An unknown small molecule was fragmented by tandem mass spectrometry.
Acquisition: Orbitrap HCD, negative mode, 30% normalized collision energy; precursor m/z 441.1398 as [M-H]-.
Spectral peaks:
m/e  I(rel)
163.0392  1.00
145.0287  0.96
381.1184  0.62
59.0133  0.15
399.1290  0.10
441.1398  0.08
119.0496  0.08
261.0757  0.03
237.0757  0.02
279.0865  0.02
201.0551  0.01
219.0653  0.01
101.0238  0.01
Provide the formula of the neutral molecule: C20H26O11. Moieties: ester; phenol; alcohol; glycoside; benzene ring. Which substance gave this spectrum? Regaloside I. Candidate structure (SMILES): CC(=O)OCC(COC1OC(CO)C(O)C(O)C1O)OC(=O)C=Cc1ccc(O)cc1.
